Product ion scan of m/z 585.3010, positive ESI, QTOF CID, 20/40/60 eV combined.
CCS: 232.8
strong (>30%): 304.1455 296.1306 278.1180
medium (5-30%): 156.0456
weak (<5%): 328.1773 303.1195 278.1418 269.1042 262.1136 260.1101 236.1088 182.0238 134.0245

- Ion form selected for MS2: [2M+Na]+
- Which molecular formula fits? C14H23N3OS
- Which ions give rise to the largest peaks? 304.1455 C14H23N3NaOS+
- Resolved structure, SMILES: Cc1ncc(CNC(=O)N(C2CC2)C(C)C(C)C)s1
- Which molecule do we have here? 3-cyclopropyl-1-[(2-methyl-1,3-thiazol-5-yl)methyl]-3-(3-methylbutan-2-yl)urea
